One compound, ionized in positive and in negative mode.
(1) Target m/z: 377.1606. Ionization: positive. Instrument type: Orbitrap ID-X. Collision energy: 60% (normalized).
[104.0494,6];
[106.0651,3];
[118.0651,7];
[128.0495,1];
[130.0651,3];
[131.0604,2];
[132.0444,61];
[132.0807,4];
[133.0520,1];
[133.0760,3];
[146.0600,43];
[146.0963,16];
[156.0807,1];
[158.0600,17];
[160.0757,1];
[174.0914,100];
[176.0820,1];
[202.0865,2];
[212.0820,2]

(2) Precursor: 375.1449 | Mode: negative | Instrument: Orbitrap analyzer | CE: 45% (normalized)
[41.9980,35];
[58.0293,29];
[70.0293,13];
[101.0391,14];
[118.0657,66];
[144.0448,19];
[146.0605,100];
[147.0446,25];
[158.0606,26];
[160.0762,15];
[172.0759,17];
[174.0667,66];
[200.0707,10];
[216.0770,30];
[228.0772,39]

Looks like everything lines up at 376.1533 from 377.1606 as [M+H]+; 376.1522 from 375.1449 as [M-H]- neutral.
MolecularFormula: C21H20N4O3
Exercise: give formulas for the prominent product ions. from the [M-H]- precursor, 228.0772 C12H10N3O2-, 174.0667 C9H8N3O-, 146.0605 C9H8NO-, 118.0657 C8H8N-, 41.9980 CNO-
Translate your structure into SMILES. c1ccccc1-c1[nH][nH]c(=O)c1NC(=O)CCC1Cc2ccccc2NC1=O
